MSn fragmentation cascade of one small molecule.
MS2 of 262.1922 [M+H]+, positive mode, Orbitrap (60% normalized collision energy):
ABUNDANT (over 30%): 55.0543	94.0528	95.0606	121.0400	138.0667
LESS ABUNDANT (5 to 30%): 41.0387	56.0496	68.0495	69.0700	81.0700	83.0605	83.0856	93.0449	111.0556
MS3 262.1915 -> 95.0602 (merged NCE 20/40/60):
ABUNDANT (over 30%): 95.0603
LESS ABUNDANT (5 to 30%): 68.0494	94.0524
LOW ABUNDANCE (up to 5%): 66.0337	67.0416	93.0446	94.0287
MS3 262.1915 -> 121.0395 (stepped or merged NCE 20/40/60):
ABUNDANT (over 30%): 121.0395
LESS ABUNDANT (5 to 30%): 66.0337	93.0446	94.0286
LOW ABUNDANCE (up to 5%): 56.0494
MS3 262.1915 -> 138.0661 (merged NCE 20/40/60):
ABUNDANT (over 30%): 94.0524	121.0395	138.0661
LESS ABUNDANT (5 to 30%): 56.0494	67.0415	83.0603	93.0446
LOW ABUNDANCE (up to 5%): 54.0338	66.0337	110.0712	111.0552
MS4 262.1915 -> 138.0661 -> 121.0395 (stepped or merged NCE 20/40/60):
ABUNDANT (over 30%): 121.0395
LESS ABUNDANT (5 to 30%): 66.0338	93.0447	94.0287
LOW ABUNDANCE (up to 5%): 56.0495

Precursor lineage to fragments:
C15H24N3O+ -(C10H17NO)-> C5H7N2+
C15H24N3O+ -(C9H19N)-> C6H5N2O+
C15H24N3O+ -(C9H16)-> C6H8N3O+ -(H3N)-> C6H5N2O+
- Elemental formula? C15H23N3O
- Top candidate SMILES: C1CCCC(C(CC)NC(=O)Cc2cncnc2)C1
